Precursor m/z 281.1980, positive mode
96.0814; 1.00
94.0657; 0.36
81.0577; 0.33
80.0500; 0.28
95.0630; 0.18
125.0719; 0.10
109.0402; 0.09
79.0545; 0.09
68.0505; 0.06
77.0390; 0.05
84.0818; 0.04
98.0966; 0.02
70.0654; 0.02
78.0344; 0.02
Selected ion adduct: [M+H]+
Elemental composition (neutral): C14H24N4O2
Exercise: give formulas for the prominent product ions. 125.0719 C6H9N2O+, 109.0402 C5H5N2O+, 96.0814 C6H10N+, 94.0657 C6H8N+, 81.0577 C5H7N+, 80.0500 C5H6N+, 79.0545 C6H7+, 68.0505 C4H6N+
Loss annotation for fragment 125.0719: C8H16N2O
What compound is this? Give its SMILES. COC(C(=O)N(C)C1CCN(C)CC1)c1cnn(C)c1
MS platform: Bruker timsTOF Pro 2
Which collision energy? 60 eV
CCS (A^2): 167.7
